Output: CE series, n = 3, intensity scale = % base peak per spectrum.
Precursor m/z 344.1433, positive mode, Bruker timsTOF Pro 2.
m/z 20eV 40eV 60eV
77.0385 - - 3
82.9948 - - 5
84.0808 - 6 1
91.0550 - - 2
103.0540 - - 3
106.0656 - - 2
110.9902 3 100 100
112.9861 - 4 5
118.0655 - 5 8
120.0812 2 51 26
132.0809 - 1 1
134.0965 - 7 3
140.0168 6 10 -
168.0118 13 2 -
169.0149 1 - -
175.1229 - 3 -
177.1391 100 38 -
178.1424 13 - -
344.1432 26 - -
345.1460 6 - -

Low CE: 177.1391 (C11H17N2+) most intense. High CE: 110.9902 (C5H3OS+) most intense.
ADDUCT	[M+H]+
FRAGMENTS	177.1391 C11H17N2+; 168.0118 C7H6NO2S+; 120.0812 C8H10N+; 110.9902 C5H3OS+
FORMULA	C18H21N3O2S
SMILES	CC1CN(C(=O)CNC(=O)c2cccs2)CCN1c1ccccc1
